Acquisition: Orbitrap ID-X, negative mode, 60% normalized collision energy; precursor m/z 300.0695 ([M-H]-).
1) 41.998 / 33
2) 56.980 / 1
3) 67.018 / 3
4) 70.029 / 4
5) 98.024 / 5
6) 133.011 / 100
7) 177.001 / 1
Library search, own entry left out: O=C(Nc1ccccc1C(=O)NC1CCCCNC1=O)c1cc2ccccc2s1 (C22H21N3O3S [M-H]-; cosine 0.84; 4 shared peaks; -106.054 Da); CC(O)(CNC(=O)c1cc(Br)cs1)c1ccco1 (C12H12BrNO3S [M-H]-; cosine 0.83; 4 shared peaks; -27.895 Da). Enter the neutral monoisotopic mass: 301.0773. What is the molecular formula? C16H15NO3S. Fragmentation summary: 98.024 C4H4NO2-; 70.029 C3H4NO-; 67.018 C4H3O-; 41.998 CNO-. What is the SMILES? CC(O)(CNC(=O)c1cc2ccccc2s1)c1ccco1. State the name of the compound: N-[2-(furan-2-yl)-2-hydroxypropyl]-1-benzothiophene-2-carboxamide.
